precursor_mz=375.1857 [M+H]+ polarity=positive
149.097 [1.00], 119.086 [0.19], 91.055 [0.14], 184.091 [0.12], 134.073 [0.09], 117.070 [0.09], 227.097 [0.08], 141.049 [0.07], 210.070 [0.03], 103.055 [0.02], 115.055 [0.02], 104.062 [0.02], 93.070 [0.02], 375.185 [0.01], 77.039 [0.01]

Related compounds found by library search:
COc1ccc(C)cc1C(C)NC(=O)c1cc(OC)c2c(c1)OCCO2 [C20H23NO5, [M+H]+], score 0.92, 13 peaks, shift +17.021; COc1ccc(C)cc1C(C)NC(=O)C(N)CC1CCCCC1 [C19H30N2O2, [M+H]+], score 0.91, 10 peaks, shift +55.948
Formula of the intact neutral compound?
C19H26N4O2S
Major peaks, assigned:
227.097 C9H15N4OS+; 184.091 C8H14N3S+; 149.097 C10H13O+; 141.049 C6H9N2S+; 134.073 C7H8N3+; 119.086 C9H11+; 117.070 C9H9+; 91.055 C7H7+
Are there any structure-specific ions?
91.055 = benzyl/tropylium
Which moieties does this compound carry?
methoxy; urea; benzene ring; piperazine; thiazole
Give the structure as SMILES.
COc1ccc(C)cc1C(C)NC(=O)N1CCN(c2nc(C)cs2)CC1
MS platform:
Bruker timsTOF Pro 2
Which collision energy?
stepped 20/40/60 eV
Collision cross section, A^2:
180.5
